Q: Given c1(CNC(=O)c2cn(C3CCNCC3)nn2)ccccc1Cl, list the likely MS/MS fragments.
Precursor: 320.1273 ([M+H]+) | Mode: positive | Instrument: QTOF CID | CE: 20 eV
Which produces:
m/z (Th):
82.0660, 84.0811, 125.0151, 142.0420, 151.0870, 209.0480, 237.0541, 320.1278
norm. int.:
7, 100, 3, 4, 10, 7, 3, 19
assignment:
C5H8N+, C5H10N+, C7H6Cl+, C7H9ClN+, -, -, C10H10ClN4O+, C15H19ClN5O+
